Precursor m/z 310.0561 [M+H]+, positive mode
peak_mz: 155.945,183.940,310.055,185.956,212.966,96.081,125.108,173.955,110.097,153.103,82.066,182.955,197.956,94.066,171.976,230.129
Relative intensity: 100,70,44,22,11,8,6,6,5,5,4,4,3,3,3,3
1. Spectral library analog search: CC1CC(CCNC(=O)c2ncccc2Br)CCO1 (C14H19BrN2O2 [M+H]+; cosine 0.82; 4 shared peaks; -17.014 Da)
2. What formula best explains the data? C13H16BrN3O
3. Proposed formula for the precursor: C13H17BrN3O+
4. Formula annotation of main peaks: 212.966 C7H6BrN2O+; 185.956 C6H5BrNO+; 183.940 C6H3BrNO+; 155.945 C5H3BrN+; 153.103 C8H13N2O+; 125.108 C7H13N2+; 110.097 C7H12N+; 96.081 C6H10N+
5. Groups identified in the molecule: amide, tertiary amine, pyridine, pyrrolidine, aryl bromide
6. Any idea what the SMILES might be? CN1CC2CN(C(=O)c3ncccc3Br)CC2C1
7. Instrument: Bruker timsTOF Pro 2
8. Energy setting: 40 eV
9. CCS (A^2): 162.8
